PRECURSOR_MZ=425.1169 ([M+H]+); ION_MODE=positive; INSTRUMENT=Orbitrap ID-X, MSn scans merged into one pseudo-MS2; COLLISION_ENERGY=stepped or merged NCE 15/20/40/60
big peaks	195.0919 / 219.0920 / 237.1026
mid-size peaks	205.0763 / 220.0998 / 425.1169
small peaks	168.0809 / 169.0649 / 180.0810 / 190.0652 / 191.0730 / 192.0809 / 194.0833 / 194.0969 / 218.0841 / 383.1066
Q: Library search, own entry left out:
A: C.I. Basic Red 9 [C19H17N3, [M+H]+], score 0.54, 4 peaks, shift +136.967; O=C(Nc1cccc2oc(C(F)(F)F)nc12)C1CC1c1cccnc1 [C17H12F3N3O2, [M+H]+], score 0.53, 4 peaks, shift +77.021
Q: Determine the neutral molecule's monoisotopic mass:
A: 424.1093
Q: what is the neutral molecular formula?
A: C22H20N2O5S
Q: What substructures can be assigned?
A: amide, methoxy, sulfonamide, benzene ring, pyridine
Q: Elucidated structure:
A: COc1ccc(S(=O)(=O)N(C(C)=O)c2ccccc2C=Cc2cc[n+]([O-])cc2)cc1
